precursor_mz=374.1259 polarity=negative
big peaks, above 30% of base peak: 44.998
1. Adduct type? [M+HCOO]-
2. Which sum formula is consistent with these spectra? C19H15N5O
3. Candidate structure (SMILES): N#Cc1cccc(C(=O)N2CC(n3cc(-c4ccccc4)nn3)C2)c1
4. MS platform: Orbitrap ID-X
5. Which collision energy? NCE 60%
